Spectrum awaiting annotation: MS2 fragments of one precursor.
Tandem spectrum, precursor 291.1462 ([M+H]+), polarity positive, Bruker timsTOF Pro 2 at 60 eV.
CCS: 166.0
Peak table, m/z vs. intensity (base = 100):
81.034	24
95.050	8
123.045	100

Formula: C14H18N4O3
Substructures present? amide, aniline nitrogen, piperidine, furan
Please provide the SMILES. Cc1cc(C(=O)N2CCCC(c3nnc(N)o3)C2)c(C)o1
Which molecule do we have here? 5-[1-(2,5-dimethylfuran-3-carbonyl)piperidin-3-yl]-1,3,4-oxadiazol-2-amine
